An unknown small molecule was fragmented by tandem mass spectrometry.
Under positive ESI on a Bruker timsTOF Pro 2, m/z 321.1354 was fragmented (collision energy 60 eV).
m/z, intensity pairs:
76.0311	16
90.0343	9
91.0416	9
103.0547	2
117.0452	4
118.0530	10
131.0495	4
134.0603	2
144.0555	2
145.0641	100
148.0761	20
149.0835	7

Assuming [M+H]+, what neutral mass results? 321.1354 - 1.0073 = 320.1281 Da.
formula_candidates=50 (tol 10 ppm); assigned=C18H16N4O2; error=+2.5 ppm; rdbe=13
Candidate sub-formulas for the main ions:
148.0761 C9H10NO+, loss of C9H7N3O
145.0641 C10H9O+, loss of C8H8N4O
131.0495 C9H7O+, loss of C9H10N4O
91.0416 C6H5N+, loss of C12H12N3O2
90.0343 C6H4N+, loss of C12H13N3O2
76.0311 C6H4+, loss of C12H13N4O2
Annotated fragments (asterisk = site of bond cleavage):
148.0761 *N1CCCc2cccc(O)c21
131.0495 *CCCc1cccc(O)c1*
76.0311 *c1ccc(*)cc1
Spectrum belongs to 1-[4-(4H-1,2,4-triazol-4-yl)benzoyl]-1,2,3,4-tetrahydroquinolin-8-ol (C18H16N4O2); structure given as O=C(c1ccc(-n2cnnc2)cc1)N1CCCc2cccc(O)c21.
